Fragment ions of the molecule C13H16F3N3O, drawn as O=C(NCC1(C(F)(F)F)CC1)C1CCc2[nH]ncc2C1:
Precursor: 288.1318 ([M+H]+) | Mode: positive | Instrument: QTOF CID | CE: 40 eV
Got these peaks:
77.020 4
77.039 3
80.049 3
81.045 3
83.029 4
94.065 14
100.056 2
101.040 3
103.036 13
121.076 100
148.087 9
149.071 5
174.073 8
200.119 3
228.114 4
288.132 3
Collision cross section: 166.6
